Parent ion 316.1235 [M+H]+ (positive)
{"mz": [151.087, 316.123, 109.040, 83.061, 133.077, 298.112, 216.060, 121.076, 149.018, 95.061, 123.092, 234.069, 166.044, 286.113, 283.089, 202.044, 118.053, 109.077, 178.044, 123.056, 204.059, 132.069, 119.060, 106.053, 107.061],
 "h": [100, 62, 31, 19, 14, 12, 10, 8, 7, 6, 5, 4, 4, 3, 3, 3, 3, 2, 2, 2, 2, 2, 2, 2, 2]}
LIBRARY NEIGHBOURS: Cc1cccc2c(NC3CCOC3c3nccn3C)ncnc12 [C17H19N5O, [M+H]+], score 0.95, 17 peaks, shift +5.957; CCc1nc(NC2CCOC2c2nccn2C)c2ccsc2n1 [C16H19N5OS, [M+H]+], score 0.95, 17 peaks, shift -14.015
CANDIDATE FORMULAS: C10H12F3N9 (-1.8 ppm), C15H17N5OS (+2.7 ppm), C14H19ClFN3O2 (+3.9 ppm), C17H15F2N3O (-6.6 ppm), C9H20Cl2FN7 (+6.7 ppm); 42 CHNOPSFCl formulas within 10 ppm
FORMULA: C15H17N5OS
SMILES: Cc1cc2c(NC3CCOC3c3nccn3C)ncnc2s1
INSTRUMENT: Bruker timsTOF Pro 2
COLLISION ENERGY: stepped 20/40/60 eV
CCS: 172.7
